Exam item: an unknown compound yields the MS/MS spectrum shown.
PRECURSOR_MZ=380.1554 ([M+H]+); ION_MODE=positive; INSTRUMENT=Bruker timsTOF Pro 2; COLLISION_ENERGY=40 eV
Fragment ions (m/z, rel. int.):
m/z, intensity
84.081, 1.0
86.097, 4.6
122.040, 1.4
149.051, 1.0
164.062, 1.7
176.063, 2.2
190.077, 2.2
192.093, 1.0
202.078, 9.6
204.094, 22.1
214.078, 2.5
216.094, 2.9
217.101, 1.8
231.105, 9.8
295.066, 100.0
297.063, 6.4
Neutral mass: 379.1478. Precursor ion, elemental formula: C17H23FN5O2S+. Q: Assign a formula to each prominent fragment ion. 295.066 C12H12FN4O2S+, 231.105 C12H12FN4+, 204.094 C11H11FN3+, 202.078 C11H9FN3+, 86.097 C5H12N+. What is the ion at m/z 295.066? C12H12FN4O2S+. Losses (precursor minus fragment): C5H11N (piperidine) to 295.066. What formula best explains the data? C17H22FN5O2S. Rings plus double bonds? 9. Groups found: sulfonamide; benzene ring; piperidine; aryl fluoride. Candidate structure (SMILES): O=S(=O)(NC1CCc2nnc(-c3ccc(F)cc3)n2C1)N1CCCCC1.
